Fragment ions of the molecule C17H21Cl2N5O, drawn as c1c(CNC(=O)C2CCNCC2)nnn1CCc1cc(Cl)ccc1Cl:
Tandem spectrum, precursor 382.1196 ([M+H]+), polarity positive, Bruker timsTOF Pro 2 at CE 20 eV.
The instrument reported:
112.0762 24 | 165.1027 4 | 226.0191 17 | 243.0457 6 | 244.0301 2
271.0521 67 | 382.1203 100
CCS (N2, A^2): 182.6
